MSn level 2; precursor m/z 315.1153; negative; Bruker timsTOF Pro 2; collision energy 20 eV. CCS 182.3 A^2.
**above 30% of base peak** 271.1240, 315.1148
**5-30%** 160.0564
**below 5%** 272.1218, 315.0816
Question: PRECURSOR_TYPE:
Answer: [M-H]-
Question: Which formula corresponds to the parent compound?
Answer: C17H17FN2O3
Question: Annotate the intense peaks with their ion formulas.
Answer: 271.1240 C16H16FN2O-; 160.0564 C10H7FN-
Question: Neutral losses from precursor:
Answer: CO2 (carbon dioxide) to 271.1240
Question: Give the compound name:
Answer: 1-(7-fluoro-2-methylquinoline-3-carbonyl)piperidine-3-carboxylic acid
Question: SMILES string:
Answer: Cc1nc2cc(F)ccc2cc1C(=O)N1CCCC(C(=O)O)C1
